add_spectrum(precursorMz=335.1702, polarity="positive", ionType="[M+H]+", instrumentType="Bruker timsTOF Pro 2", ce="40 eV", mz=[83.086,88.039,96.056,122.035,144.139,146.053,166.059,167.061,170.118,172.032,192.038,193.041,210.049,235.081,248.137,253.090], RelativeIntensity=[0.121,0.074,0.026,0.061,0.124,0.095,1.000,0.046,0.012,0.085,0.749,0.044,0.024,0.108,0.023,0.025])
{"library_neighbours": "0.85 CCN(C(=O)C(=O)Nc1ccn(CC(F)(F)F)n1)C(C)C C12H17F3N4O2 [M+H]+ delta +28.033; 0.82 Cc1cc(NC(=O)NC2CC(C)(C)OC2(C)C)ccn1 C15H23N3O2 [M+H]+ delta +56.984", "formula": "C14H21F3N4O2", "precursor_ion": "C14H22F3N4O2+", "smiles": "O=C(Nc1ccn(CC(F)(F)F)n1)N(CCO)C1CCCCC1"}
